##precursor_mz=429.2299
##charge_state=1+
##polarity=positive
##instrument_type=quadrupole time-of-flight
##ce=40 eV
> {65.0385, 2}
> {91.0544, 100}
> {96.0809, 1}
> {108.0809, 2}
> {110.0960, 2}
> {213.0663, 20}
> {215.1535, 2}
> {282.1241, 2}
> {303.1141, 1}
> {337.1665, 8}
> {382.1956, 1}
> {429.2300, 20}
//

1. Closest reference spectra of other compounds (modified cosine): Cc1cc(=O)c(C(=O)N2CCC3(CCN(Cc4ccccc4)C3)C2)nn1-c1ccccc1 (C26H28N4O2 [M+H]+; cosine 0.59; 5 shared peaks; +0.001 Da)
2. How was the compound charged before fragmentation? [M+H]+
3. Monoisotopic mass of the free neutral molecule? 428.2212
4. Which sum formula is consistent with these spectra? C26H28N4O2
5. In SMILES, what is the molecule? O=C(c1ccc2c(=O)n3c(nc2c1)CCC3)N1CCC2(CCN(Cc3ccccc3)C2)C1
